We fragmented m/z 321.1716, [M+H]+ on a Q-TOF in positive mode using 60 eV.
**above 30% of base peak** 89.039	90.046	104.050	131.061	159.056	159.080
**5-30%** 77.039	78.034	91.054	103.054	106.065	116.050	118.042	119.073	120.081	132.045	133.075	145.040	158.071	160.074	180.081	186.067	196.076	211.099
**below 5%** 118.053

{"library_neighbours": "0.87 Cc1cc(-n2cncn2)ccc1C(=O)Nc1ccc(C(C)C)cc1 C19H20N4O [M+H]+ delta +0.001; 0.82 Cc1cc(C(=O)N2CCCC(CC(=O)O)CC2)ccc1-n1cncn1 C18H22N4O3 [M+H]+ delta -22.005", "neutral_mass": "320.1637", "formula": "C19H20N4O", "precursor_ion": "C19H21N4O+", "fragments": "104.050 C7H6N+, 90.046 C7H6+, 89.039 C7H5+", "smiles": "Cc1cc(C(=O)Nc2ccc(C(C)C)cc2)ccc1-n1cncn1"}
